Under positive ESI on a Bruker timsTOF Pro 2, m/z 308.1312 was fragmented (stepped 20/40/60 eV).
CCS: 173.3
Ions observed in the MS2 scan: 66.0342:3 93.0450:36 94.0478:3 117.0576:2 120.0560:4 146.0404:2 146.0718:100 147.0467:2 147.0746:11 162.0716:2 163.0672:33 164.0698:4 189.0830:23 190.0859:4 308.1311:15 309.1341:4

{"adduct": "[M+H]+", "precursor_ion": "C17H15FN5+", "formula": "C17H14FN5", "rdbe": "13", "smiles": "CC(Nc1ccnc2cc(F)ccc12)c1nnc2ccccn12"}
